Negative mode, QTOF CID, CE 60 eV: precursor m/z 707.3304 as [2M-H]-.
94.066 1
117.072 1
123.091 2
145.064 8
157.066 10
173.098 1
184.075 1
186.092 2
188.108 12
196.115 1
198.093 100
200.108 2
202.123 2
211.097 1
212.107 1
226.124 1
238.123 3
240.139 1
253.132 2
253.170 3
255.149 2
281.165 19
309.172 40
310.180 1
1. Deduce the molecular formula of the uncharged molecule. C19H22N4O3
2. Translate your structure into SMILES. Cc1cccc(C2CC2C(=O)N2CCCC(n3cc(C(=O)O)nn3)C2)c1
